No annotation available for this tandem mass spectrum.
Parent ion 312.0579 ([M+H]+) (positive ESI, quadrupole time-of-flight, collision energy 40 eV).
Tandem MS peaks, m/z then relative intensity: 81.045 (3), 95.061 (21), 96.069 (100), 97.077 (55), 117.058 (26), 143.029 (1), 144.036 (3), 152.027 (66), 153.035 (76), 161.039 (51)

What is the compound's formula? C13H14ClN3O2S. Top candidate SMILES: Cc1n[nH]c(C)c1S(=O)(=O)N1CCc2cc(Cl)ccc21.
